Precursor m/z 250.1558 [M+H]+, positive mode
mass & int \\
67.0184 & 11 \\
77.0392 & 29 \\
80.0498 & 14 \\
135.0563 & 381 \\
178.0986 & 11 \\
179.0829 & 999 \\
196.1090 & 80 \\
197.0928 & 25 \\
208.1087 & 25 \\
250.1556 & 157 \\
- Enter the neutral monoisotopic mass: 249.1477
- MolecularFormula: C13H19N3O2
- SMILES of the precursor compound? O1C(C)Cc2c(C(=O)NCC3CC3)n[nH]c2C1C
- Name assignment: rac-(5R,7S)-N-(cyclopropylmethyl)-5,7-dimethyl-1H,4H,5H,7H-pyrano[3,4-c]pyrazole-3-carboxamide
- Instrument: Bruker timsTOF Pro 2
- Which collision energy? stepped 20/40/60 eV
